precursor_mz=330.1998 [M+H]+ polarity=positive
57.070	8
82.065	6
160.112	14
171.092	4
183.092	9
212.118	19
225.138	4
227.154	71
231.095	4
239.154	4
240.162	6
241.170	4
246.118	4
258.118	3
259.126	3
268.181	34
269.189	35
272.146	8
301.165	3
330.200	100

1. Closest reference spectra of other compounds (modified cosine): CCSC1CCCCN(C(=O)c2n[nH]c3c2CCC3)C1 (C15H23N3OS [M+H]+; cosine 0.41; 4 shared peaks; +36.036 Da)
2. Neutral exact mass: 329.1926
3. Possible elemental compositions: C19H27N3S (-0.1 ppm), C18H29ClFNO (+1.1 ppm), C14H30F2NO3P (-1.9 ppm), C16H25F2N3O2 (+3.2 ppm); 13 CHNOPSFCl formulas within 5 ppm
4. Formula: C19H27N3S
5. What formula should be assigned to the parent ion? C19H28N3S+
6. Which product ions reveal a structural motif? 57.070 = butyl cation
7. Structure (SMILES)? CCSC1=NC2(CCNCC2)N=C1c1ccc(C(C)(C)C)cc1
8. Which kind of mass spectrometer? Orbitrap ID-X
9. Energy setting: merged NCE 20/45/60
